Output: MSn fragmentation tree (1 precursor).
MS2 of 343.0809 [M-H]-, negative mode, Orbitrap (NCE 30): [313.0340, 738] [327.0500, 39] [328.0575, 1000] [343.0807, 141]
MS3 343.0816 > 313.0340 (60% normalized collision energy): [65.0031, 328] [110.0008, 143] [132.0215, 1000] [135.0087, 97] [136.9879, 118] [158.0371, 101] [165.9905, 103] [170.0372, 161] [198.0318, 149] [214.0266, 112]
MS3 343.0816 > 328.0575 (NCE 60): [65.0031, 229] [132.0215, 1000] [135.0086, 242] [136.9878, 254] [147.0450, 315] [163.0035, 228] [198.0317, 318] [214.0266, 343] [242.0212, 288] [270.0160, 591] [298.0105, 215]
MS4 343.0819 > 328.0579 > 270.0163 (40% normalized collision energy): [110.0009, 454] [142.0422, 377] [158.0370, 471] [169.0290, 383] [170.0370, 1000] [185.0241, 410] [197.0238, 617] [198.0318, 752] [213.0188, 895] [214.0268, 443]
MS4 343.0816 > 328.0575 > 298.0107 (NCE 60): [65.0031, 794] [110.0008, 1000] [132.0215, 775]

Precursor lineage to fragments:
C18H15O7- -(C2H6)-> C16H9O7-
C18H15O7- -(CH3)-> C17H12O7- -(C3H6O)-> C14H6O6-
C18H15O7- -(CH3)-> C17H12O7- -(C2H6)-> C15H6O7-
Question: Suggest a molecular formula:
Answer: C18H16O7
Question: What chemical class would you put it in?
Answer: Flavonoids / O-methylated flavonoids
Question: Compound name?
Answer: Eupatilin
Question: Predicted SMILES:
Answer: COc1ccc(-c2cc(=O)c3c(O)c(OC)c(O)cc3o2)cc1OC
